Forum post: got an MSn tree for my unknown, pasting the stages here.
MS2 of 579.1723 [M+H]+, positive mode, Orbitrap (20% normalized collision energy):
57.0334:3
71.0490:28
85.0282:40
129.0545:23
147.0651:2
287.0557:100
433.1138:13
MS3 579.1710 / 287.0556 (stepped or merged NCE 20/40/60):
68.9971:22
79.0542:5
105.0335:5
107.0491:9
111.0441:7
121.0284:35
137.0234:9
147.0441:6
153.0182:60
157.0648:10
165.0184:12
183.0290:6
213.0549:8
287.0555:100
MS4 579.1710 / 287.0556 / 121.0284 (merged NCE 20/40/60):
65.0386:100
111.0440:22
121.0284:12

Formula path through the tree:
C27H31O14+, minus C12H20O8 gives C15H11O6+
Formula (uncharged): C27H30O14
Ontology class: Flavonoid glycosides
Assigned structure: CC1OC(Oc2cc(O)c3c(=O)c(OC4OC(C)C(O)C(O)C4O)c(-c4ccc(O)cc4)oc3c2)C(O)C(O)C1O
Identity: Kaempferitrin
